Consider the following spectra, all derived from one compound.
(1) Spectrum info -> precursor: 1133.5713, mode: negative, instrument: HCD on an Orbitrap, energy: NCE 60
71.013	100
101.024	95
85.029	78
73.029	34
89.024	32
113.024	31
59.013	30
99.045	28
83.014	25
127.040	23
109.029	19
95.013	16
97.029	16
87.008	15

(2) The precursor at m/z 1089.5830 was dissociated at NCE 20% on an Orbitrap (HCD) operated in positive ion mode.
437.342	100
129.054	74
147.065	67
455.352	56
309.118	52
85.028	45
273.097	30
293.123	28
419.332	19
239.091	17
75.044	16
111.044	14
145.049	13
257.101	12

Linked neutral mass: 1088.5731 from 1133.5713 as [M+HCOO]-; 1088.5757 from 1089.5830 as [M+H]+
FORMULA: C54H88O22
FRAGMENTS: from the [M+H]+ precursor, 147.065 C6H11O4+; 129.054 C6H9O3+; 111.044 C6H7O2+; 85.028 C4H5O2+; 75.044 C3H7O2+
SMILES: C1(OC2OC(C)C(O)C(O)C2O)CC2(C)C3(C)CCC4C(C)(CO)C(OC5OC(CO)C(O)C(OC6OC(CO)C(O)C(O)C6O)C5OC5OC(C)C(O)C(O)C5O)CCC4(C)C3C=CC23OCC12CCC(C)(C)CC23
